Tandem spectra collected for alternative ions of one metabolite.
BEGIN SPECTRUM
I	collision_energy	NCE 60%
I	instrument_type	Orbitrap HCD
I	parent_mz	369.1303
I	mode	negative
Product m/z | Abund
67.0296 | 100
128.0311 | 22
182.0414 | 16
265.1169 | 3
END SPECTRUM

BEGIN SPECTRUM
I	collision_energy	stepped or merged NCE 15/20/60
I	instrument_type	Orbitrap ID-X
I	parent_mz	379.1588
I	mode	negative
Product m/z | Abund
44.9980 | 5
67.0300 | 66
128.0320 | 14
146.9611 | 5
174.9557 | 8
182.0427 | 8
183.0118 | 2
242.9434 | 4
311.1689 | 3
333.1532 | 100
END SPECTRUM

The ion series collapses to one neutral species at 334.1609 from 369.1303 as [M+Cl]-, 334.1606 from 379.1588 as [M+HCOO]-.
formula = C17H20F2N4O
fragments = from the [M+HCOO]- precursor, 333.1532 C17H19F2N4O-, 182.0427 C9H6F2NO-, 128.0320 C6H4F2N-, 67.0300 C3H3N2-
smiles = CC(C(=O)Nc1ccc(F)c(F)c1)N1CCCC(n2cccn2)C1
